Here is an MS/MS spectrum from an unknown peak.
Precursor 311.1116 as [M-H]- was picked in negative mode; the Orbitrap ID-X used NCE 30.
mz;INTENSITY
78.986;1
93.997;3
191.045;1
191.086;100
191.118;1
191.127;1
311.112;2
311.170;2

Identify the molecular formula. C11H24N2O4S2. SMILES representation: C1CCN(S(=O)(=O)CCCC)C(CNS(C)(=O)=O)C1.
